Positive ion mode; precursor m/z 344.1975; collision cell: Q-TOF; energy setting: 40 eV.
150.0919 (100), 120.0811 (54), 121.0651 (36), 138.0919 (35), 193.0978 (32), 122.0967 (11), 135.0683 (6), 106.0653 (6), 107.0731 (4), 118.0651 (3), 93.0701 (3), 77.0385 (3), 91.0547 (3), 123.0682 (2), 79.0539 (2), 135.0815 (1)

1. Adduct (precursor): [M+H]+
2. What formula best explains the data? C19H25N3O3
3. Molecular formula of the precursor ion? C19H26N3O3+
4. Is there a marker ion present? 121.0651 = methoxybenzyl; 77.0385 = phenyl
5. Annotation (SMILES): C(c1ccc(OC)cc1)N(C)C(=O)NCc1c(C)cc(C)nc1OC
6. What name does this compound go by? 1-[(2-methoxy-4,6-dimethylpyridin-3-yl)methyl]-3-[(4-methoxyphenyl)methyl]-3-methylurea
